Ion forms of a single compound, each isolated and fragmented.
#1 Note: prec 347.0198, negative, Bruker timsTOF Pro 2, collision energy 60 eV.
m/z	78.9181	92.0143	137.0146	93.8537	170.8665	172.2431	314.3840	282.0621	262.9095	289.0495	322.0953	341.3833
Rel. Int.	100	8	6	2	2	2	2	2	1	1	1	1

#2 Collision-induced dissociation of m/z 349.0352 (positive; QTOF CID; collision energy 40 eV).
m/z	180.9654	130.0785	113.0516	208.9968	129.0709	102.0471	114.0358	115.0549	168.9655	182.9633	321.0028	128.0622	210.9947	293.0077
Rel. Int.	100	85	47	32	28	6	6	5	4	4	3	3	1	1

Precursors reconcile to 348.0271 from 347.0198 as [M-H]-, 348.0279 from 349.0352 as [M+H]+.
FORMULA: C16H14BrFN2O
FRAGMENTS: from the [M+H]+ precursor, 113.0516 C5H6FN2+
SMILES: O=C(Nc1ccncc1F)C1(c2ccc(Br)cc2)CCC1
